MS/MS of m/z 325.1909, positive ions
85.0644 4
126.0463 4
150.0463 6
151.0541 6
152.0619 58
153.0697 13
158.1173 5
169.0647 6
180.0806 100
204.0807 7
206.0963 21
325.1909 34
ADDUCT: [M+H]+
CANDIDATE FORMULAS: C20H24N2O2 (-0.5 ppm), C17H28ClF3 (+1.4 ppm), C13H24N8S (-2.6 ppm); 13 CHNOPSFCl formulas within 5 ppm
FORMULA: C20H24N2O2
FRAGMENTS: 206.0963 C15H12N+, 204.0807 C15H10N+, 180.0806 C13H10N+, 151.0541 C12H7+, 150.0463 C12H6+
SMILES: OC(CNCC1CCCO1)Cn1c2ccccc2c2ccccc21
INSTRUMENT: Orbitrap ID-X, MSn scans merged into one pseudo-MS2
COLLISION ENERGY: NCE 20/40/45/60 merged
